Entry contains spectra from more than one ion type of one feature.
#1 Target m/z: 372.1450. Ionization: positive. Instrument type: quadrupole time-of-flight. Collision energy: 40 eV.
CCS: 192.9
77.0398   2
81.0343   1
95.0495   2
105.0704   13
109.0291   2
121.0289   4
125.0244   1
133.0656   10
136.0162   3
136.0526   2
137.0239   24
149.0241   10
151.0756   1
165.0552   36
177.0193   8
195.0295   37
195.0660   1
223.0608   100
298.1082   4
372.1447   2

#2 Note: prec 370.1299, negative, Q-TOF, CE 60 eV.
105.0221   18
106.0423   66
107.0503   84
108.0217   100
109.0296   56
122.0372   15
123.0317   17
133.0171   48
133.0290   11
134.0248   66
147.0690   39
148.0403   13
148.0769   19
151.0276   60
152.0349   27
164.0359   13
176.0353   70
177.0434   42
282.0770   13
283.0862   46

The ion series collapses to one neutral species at 371.1377 from 372.1450 as [M+H]+, 371.1372 from 370.1299 as [M-H]-.
1. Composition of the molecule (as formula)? C20H21NO6
2. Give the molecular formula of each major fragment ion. from the [M+H]+ precursor, 223.0608 C11H11O5+; 195.0295 C9H7O5+; 165.0552 C9H9O3+; 137.0239 C7H5O3+; 105.0704 C8H9+
3. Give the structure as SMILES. CCOc1cc(C(=O)NC2COc3ccccc3C2)ccc1OCC(=O)O
